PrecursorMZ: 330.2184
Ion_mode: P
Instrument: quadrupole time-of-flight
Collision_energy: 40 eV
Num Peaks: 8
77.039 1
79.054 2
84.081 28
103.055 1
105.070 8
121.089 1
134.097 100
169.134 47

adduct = [M+H]+
formula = C19H27N3O2
smiles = O=C(CNc1c(C)cccc1C)N1CCCC(N2CCCC2=O)C1
